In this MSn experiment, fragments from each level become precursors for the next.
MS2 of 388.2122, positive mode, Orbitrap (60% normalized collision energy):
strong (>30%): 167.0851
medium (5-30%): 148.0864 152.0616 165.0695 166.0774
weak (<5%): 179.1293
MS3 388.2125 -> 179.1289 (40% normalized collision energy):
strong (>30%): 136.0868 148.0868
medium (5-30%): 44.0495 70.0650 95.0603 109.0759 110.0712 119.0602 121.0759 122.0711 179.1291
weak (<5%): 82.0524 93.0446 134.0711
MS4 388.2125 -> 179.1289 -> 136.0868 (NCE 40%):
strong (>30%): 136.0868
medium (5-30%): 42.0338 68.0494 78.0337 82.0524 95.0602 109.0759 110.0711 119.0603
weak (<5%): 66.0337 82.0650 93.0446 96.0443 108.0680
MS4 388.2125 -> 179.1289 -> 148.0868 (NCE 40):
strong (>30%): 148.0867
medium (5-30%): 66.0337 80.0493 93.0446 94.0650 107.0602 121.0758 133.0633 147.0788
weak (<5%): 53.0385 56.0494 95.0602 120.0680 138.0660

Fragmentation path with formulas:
C23H26N5O+ -(C14H11NO)-> C9H15N4+ -(C2H5N)-> C7H10N3+
C23H26N5O+ -(C14H11NO)-> C9H15N4+ -(CH5N)-> C8H10N3+
Adduct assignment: [M+H]+. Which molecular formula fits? C23H25N5O. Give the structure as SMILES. Cc1ccc(N2CC(N(C)C(=O)NC(c3ccccc3)c3ccccc3)C2)nn1.
